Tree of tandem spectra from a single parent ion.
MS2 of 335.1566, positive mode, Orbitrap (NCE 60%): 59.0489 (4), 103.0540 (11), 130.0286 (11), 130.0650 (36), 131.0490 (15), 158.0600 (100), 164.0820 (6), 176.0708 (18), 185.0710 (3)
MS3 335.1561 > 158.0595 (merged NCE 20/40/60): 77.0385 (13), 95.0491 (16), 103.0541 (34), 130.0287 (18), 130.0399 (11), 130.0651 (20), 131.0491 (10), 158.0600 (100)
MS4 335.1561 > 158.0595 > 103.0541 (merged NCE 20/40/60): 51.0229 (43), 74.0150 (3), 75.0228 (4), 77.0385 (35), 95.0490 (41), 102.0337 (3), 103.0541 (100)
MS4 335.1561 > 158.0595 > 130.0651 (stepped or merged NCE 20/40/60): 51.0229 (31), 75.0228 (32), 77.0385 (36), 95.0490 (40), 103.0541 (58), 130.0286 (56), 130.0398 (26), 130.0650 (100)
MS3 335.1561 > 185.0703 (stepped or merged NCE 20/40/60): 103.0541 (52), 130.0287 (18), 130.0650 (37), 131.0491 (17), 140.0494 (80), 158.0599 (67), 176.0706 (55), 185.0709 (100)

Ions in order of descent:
C18H21F2N2O2+ -(C8H13F2NO)-> C10H8NO+ -(C2HNO)-> C8H7+
C18H21F2N2O2+ -(C8H13F2NO)-> C10H8NO+ -(CO)-> C9H8N+
C18H21F2N2O2+ -(C7H12F2O)-> C11H9N2O+
adduct	[M+H]+
formula	C18H20F2N2O2
smiles	Cc1c(C(=O)NC2CCC(C(F)F)CC2)[nH]c(=O)c2ccccc12
